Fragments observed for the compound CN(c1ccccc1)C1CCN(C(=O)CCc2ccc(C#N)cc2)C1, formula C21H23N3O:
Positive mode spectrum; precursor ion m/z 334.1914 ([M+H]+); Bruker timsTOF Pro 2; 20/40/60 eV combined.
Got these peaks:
strong (>30%): 70.0654 [C4H8N+] 227.1185 [C14H15N2O+] 334.1922 [C21H24N3O+]
medium (5-30%): 93.0575 [C6H7N+] 103.0544 [C8H7+] 106.0655 [C7H8N+] 107.0729 [C7H9N+] 108.0811 [C7H10N+] 111.0681 [C6H9NO+] 116.0498 [C8H6N+] 117.0573 [C8H7N+] 130.0655 [C9H8N+] 132.0812 [C9H10N+] 306.1606 [C19H20N3O+]
weak (<5%): 77.0388 [C6H5+] 177.1389 [C11H17N2+]
